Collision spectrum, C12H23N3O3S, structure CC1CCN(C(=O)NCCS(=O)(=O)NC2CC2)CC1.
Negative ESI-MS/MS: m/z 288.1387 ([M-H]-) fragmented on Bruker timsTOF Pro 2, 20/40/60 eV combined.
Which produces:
63.962;7 [O2S-]  78.986;26 [CH3O2S-]  119.005;3 [C3H5NO2S-]  120.013;24 [C3H6NO2S-]  134.028;33 [C4H8NO2S-]  141.103;6 [C7H13N2O-]  146.028;4 [C5H8NO2S-]  167.119;24 [C9H15N2O-]  189.034;25 [C6H9N2O3S-]  210.161;8  233.097;20 [C9H17N2O3S-]  288.139;100 [C12H22N3O3S-]
Collision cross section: 169.2
